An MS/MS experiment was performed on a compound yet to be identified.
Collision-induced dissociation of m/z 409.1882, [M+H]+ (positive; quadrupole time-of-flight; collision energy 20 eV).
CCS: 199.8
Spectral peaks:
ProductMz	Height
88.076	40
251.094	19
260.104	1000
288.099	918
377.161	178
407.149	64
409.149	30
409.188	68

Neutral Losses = CH4O (methanol) to 377.161
Formula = C22H24N4O4
Smiles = COCCN(CC(=O)Nc1cccc(C)c1C)C(=O)c1n[nH]c(=O)c2ccccc12
